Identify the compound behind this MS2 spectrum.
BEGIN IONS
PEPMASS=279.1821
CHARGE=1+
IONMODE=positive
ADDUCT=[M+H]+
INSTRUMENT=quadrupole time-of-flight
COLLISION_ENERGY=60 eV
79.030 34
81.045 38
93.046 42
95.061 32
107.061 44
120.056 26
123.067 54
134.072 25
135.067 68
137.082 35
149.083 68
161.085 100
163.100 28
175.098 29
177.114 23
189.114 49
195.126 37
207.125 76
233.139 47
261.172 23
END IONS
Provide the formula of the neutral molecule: C14H22N4O2
What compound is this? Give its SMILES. OCC1CCCN1c1cc(N2CCCOCC2)ncn1
